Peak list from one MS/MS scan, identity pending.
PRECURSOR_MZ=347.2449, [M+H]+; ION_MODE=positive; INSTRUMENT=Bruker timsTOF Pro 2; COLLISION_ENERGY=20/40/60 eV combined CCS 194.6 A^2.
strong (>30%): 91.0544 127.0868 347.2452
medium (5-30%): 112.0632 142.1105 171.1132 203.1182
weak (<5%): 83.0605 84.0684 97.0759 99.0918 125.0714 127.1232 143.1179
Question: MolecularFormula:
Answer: C19H30N4O2
Question: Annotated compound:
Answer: 3-[4-(4-benzylpiperazine-1-carbonyl)piperazin-1-yl]propan-1-ol
Question: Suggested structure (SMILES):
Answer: O=C(N1CCN(CCCO)CC1)N1CCN(Cc2ccccc2)CC1
